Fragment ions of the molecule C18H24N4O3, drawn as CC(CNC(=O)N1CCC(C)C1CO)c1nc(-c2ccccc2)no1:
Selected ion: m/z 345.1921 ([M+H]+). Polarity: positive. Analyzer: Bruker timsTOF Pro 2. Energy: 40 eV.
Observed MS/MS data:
79.055[10.8] C6H7+
81.070[49.4] C6H9+
82.068[13.6] C5H8N+
84.045[9.4] C4H6NO+
86.061[9.0] C4H8NO+
98.097[39.1] C6H12N+
99.081[42.8] C6H11O+
104.050[22.4] C7H6N+
112.076[13.3] C6H10NO+
114.092[17.7] C6H12NO+
116.108[100.0] C6H14NO+
119.061[87.9] C7H7N2+
125.061[9.4] C7H9O2+
142.087[84.9] C7H12NO2+
145.040[14.2] C8H5N2O+
175.088[21.4] C10H11N2O+
